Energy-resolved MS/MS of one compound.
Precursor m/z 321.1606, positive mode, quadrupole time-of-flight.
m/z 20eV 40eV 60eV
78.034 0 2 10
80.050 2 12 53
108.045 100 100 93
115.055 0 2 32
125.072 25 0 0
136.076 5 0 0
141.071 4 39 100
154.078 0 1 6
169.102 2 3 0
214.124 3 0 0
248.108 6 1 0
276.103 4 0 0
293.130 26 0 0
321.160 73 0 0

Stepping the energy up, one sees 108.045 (C6H6NO+) lose its lead to 141.071 (C11H9+).
ADDUCT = [M+H]+
FRAGMENTS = 293.130 C18H17N2O2+, 141.071 C11H9+, 125.072 C6H9N2O+, 108.045 C6H6NO+, 80.050 C5H6N+
FORMULA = C20H20N2O2
SMILES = CCOc1ncccc1CNC(=O)Cc1cccc2ccccc12
